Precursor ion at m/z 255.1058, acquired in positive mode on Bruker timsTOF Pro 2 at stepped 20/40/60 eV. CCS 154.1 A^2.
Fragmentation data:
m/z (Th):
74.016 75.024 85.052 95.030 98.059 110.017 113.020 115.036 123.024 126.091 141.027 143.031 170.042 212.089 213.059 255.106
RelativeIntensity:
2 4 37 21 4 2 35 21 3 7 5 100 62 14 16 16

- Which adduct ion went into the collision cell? [M+H]+
- Theoretical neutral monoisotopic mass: 254.0979
- Formula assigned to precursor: C11H13F2N4O+
- Write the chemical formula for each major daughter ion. 143.031 C7H5F2O+, 115.036 C6H5F2+, 113.020 C6H3F2+, 95.030 C6H4F+, 85.052 C2H5N4+
- Which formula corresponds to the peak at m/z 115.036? C6H5F2+
- Mass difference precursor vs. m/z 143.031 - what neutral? C4H8N4
- What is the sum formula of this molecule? C11H12F2N4O
- Degree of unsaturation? 7
- Predicted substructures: benzene ring, aryl fluoride
- Best-matching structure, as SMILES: CCCn1nnnc1COc1cc(F)ccc1F
